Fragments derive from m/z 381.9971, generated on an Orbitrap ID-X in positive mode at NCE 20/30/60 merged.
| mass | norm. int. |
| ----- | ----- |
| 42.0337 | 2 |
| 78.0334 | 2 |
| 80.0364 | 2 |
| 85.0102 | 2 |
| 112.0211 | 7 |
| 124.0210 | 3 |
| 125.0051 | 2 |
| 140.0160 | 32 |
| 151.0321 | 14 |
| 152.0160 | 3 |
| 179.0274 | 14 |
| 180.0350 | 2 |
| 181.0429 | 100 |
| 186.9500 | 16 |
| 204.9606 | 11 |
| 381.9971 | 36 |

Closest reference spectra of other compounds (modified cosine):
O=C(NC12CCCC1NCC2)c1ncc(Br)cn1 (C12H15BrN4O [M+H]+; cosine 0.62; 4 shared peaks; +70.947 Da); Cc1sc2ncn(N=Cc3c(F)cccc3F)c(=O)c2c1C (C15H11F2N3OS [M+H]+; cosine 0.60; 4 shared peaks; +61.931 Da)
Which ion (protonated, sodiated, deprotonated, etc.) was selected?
[M+H]+
What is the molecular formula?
C13H12BrN5O2S
Please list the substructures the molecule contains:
amide, thiophene, pyrazole, pyrimidine, aryl bromide
Molecular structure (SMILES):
Cc1cc2c(=O)n(NC(=O)c3nn(C)cc3Br)c(C)nc2s1
